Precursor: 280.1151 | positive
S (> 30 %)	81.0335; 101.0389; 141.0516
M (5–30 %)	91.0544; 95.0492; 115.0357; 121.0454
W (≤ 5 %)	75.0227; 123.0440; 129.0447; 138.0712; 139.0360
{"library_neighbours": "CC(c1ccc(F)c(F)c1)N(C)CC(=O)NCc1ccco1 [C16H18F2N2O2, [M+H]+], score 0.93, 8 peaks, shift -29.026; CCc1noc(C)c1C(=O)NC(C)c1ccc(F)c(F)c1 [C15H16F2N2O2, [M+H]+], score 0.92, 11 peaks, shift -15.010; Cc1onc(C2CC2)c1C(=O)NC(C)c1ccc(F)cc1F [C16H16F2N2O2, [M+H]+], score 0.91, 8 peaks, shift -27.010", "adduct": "[M+H]+", "neutral_mass": "279.1071", "formula": "C15H15F2NO2", "diagnostic_ions": "91.0544 = benzyl/tropylium", "smiles": "CC(NC(=O)CCc1ccco1)c1ccc(F)c(F)c1", "name": "N-[1-(3,4-difluorophenyl)ethyl]-3-(furan-2-yl)propanamide", "instrument": "Bruker timsTOF Pro 2", "collision_energy": "40 eV", "ccs": "163.3"}
